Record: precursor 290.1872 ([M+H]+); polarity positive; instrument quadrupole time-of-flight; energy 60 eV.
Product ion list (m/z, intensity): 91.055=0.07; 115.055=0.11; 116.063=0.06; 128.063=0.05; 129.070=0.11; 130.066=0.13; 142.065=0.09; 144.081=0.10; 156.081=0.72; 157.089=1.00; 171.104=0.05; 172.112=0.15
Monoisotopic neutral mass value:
289.1790
Which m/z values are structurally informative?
130.066 = indolylmethyl (quinolinium)
Formula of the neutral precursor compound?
C16H23N3O2
RDB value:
7
Functional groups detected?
alcohol, urea, benzene ring, indole
Structure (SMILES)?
Cc1ccc2c(CCNC(=O)NCC(C)O)cn(C)c2c1
